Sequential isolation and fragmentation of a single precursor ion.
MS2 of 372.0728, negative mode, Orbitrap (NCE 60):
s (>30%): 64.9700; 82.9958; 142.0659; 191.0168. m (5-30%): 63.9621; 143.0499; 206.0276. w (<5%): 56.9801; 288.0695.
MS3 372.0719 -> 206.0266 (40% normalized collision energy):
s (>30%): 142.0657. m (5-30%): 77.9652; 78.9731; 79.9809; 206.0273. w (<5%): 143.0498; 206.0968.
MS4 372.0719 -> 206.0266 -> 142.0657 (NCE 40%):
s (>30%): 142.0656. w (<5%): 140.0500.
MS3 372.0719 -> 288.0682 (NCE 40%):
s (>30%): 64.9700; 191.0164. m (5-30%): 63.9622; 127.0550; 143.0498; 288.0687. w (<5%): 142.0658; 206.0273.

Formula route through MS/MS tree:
C19H18NO3S2- -(C9H10OS)-> C10H8NO2S-
- How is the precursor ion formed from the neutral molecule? [M-H]-
- Formula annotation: C19H19NO3S2
- Best-matching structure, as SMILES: O=S(=O)(NCC(O)(c1cccs1)C1CC1)c1cccc2ccccc12
- So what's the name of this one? N-(2-cyclopropyl-2-hydroxy-2-(thiophen-2-yl)ethyl)naphthalene-1-sulfonamide
